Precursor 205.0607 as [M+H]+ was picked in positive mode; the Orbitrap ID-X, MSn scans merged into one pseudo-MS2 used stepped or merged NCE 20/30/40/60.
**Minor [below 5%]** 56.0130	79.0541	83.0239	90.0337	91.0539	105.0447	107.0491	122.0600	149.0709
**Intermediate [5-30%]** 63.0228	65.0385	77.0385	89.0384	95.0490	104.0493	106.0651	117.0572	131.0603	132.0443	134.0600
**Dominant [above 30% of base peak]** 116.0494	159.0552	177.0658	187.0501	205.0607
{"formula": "C10H8N2O3", "smiles": "O=C(O)c1cccc(-n2cc[nH]c2=O)c1"}
